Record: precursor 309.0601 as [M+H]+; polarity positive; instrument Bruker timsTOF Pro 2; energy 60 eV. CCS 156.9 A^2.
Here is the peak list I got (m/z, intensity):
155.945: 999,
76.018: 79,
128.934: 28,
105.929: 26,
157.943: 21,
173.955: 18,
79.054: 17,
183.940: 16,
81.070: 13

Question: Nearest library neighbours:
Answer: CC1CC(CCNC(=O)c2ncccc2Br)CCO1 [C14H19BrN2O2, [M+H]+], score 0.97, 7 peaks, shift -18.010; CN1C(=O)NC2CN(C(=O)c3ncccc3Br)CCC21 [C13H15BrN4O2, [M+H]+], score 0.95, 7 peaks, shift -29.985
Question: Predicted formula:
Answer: C14H17BrN2O
Question: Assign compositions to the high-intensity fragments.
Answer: 155.945 C5H3BrN+; 76.018 C5H2N+
Question: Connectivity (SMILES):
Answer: O=C(c1ncccc1Br)N1CCCC12CCCC2
